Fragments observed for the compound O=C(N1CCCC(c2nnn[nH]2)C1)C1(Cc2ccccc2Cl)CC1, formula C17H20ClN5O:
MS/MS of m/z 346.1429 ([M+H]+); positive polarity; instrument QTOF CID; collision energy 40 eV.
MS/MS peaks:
(115.0545,8),(125.0160,50),(127.0546,4),(128.0624,6),(129.0706,63),(130.0783,100),(137.0162,11),(151.0317,12),(163.0318,5),(165.0472,82),(193.0424,17)
Ion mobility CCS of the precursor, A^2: 171.9
